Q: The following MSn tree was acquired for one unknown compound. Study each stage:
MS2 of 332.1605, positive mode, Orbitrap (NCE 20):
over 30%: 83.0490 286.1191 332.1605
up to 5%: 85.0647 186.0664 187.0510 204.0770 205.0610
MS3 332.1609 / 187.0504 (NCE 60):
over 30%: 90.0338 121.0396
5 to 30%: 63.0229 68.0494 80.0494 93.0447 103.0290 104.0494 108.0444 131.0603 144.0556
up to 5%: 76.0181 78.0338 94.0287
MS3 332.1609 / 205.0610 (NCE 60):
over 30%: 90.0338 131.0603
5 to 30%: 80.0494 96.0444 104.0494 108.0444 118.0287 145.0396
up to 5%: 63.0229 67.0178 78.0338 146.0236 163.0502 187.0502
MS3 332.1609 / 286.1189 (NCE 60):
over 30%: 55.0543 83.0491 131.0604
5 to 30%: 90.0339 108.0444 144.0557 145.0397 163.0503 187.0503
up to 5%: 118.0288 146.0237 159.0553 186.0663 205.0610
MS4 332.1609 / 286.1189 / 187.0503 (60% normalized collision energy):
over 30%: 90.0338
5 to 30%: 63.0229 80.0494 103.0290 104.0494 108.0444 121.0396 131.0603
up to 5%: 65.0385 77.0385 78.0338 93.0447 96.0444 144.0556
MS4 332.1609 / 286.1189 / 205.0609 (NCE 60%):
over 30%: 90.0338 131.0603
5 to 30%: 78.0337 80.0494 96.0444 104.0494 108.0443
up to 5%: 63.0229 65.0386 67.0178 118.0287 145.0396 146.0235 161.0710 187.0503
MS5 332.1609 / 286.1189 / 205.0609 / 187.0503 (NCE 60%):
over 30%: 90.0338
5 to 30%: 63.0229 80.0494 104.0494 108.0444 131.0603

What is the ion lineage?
C17H22N3O4+, minus C7H15NO2 gives C10H7N2O2+
C17H22N3O4+, minus C2H6O gives C15H16N3O3+, minus C5H9NO gives C10H7N2O2+
{"adduct": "[M+H]+", "formula": "C17H21N3O4", "smiles": "CCOC1COCCC1NC(=O)c1cccn2c(=O)cc(C)nc12"}
